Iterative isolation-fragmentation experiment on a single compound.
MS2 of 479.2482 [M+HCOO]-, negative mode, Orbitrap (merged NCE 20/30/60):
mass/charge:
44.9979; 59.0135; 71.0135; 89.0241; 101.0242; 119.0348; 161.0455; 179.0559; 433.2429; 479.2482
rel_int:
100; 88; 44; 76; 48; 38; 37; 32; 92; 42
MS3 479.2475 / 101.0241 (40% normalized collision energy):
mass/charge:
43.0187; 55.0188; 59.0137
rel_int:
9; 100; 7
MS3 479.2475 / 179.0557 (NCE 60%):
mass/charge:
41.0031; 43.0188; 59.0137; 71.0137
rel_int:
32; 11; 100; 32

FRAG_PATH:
C22H39O11-, minus C18H34O8 gives C4H5O3-
C22H39O11-, minus C16H28O5 gives C6H11O6-
{"formula": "C21H38O9", "smiles": "CC(C)CCC1(O)C(=O)C(C)(C)C(OC2OC(CO)C(O)C(O)C2O)C(C)(C)C1O"}
